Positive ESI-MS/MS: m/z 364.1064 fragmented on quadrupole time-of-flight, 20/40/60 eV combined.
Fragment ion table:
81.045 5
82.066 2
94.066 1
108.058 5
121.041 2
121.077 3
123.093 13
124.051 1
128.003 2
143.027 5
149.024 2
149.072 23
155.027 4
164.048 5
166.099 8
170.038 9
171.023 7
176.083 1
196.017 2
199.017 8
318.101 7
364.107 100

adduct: [M+H]+
formula: C17H18ClN3O4
smiles: COc1ccc(C(NC(=O)c2cnn3c2CCCC3)C(=O)O)cc1Cl
